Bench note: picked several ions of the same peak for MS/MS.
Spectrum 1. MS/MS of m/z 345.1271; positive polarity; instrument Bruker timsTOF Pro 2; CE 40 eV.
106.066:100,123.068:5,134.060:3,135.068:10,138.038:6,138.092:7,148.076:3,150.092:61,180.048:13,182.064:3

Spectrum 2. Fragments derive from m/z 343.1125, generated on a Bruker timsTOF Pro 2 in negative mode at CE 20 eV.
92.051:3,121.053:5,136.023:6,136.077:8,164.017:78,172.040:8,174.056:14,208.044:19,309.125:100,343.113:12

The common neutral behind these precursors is 344.1198 from 345.1271 as [M+H]+; 344.1198 from 343.1125 as [M-H]-.
What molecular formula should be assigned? C18H20N2O3S
Interpreted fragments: from the [M-H]- precursor, 208.044 C10H10NO2S-, 164.017 C8H6NOS-, 136.077 C8H10NO-, 136.023 C7H6NS-, 121.053 C7H7NO-
Structure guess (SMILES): COc1ccc(C)cc1NC(=O)CSCC(=O)Nc1ccccc1
